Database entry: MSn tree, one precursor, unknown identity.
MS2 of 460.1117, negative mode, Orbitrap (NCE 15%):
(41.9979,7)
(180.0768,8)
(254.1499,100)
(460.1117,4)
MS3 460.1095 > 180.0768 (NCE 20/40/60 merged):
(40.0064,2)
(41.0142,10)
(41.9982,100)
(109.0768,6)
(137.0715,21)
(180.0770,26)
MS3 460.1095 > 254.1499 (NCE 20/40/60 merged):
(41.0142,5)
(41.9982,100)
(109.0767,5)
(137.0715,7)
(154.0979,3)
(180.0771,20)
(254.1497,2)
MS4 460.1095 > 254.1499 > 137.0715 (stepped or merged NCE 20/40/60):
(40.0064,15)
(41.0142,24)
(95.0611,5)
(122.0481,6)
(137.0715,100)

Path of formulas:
C19H24ClFN3O5S- -(C11H14ClFO3S)-> C8H10N3O2-
C19H24ClFN3O5S- -(C7H4ClFO2S)-> C12H20N3O3- -(C5H11NO2)-> C7H9N2O-
Name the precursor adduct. [M-H]-
From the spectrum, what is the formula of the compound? C19H25ClFN3O5S
Compound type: Benzene and substituted derivatives / Halobenzenes
Enter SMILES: CCC(C)C(NC(=O)OC(C)(C)C)c1nnc(S(=O)(=O)Cc2c(F)cccc2Cl)o1
